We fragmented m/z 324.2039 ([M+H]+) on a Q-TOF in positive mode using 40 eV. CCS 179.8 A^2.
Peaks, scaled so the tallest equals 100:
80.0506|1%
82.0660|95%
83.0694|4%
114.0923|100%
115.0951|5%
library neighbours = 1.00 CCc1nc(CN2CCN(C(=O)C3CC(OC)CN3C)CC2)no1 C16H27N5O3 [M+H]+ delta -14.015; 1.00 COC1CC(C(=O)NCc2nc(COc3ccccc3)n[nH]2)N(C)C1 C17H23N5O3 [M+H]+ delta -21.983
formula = C15H25N5O3
fragments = 114.0923 C6H12NO+; 82.0660 C5H8N+
rdbe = 6
smiles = COC1CC(C(=O)N2CCN(Cc3noc(C)n3)CC2)N(C)C1
